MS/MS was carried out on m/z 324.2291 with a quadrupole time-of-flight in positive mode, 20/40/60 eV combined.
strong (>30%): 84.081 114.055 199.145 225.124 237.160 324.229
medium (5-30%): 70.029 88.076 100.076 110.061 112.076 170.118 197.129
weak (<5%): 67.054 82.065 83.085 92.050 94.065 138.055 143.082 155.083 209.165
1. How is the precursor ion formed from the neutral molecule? [M+H]+
2. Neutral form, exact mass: 323.2209
3. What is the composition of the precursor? C17H30N3O3+
4. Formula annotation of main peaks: 237.160 C13H21N2O2+; 225.124 C11H17N2O3+; 199.145 C10H19N2O2+; 114.055 C5H8NO2+; 84.081 C5H10N+
5. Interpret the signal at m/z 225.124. C11H17N2O3+
6. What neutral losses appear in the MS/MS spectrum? C4H9NO (morpholine) to 237.160
7. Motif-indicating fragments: 100.076 = methylene-morpholinium; 84.081 = tetrahydropyridinium (piperidine type)
8. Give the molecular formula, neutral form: C17H29N3O3
9. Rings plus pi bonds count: 5
10. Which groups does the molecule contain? amide, urea, piperidine, morpholine
11. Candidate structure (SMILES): O=C(NCC1CCCC1)N1CCCC(C(=O)N2CCOCC2)C1
12. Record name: N-(cyclopentylmethyl)-3-(morpholine-4-carbonyl)piperidine-1-carboxamide
